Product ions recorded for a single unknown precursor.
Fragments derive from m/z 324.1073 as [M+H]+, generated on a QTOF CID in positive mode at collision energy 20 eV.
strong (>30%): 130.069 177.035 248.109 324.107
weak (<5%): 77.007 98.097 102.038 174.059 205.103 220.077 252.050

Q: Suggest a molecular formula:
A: C16H18FNO3S
Q: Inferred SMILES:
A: Cc1c(C(=O)N2CCS(=O)C(C)(C)C2)oc2ccc(F)cc12
